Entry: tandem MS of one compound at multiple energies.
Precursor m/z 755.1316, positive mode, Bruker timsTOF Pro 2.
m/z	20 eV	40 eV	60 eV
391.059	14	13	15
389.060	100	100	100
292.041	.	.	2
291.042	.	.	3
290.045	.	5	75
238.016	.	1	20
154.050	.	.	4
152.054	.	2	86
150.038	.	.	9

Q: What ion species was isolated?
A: [2M+Na]+
Q: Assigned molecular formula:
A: C16H18N2O4S2
Q: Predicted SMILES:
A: Cc1cnc(C(NS(=O)(=O)c2cccc3c2OCCO3)C2CC2)s1
